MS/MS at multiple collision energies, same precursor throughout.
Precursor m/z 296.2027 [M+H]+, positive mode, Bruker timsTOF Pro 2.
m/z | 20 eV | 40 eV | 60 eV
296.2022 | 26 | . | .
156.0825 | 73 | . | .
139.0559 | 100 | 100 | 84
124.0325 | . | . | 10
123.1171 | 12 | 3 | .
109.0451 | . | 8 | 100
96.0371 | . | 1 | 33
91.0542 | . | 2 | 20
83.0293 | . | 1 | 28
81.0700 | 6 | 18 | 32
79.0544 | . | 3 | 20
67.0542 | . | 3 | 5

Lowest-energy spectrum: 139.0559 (C8H8FO+) on top. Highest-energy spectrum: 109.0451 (C7H6F+) on top.
Give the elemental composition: C17H26FNO2
So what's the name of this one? 2-cyclohexyl-2-{[(2-fluoro-5-methoxyphenyl)methyl]amino}propan-1-ol
Suggested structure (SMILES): COc1ccc(F)c(CNC(C)(CO)C2CCCCC2)c1
